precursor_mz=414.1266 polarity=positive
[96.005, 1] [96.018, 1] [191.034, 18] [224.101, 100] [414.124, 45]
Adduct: [M+Na]+
Formula: C19H22FN3O3S
Fragments: 224.101 C8H15N3NaO3+; 191.034 C11H8FS+
Smiles: NC(=O)COC1CCN(CC(=O)NC(c2ccc(F)cc2)c2cccs2)C1
Instrument: Bruker timsTOF Pro 2
Collision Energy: 40 eV
Ccs: 201.1
